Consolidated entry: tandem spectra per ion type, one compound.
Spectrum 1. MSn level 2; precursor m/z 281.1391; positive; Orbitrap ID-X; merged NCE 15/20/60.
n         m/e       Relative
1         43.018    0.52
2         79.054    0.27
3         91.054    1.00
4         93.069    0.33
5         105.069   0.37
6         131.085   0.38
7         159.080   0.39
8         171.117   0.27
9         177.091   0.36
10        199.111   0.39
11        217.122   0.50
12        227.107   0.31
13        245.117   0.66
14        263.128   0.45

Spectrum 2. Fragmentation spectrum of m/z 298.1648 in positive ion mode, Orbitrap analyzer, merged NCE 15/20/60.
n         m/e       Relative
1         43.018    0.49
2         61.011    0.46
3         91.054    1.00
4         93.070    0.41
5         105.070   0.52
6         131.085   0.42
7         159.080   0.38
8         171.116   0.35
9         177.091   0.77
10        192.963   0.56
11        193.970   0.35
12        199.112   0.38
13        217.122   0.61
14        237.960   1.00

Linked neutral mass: 280.1318 from 281.1391 as [M+H]+; 280.1310 from 298.1648 as [M+NH4]+
What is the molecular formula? C15H20O5. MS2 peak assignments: from the [M+H]+ precursor, 263.128 C15H19O4+, 245.117 C15H17O3+, 217.122 C14H17O2+, 159.080 C11H11O+, 43.018 C2H3O+. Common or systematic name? Artemisitene. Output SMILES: C=C1C(=O)OC2OC3(C)CCC4C(C)CCC1C24OO3.
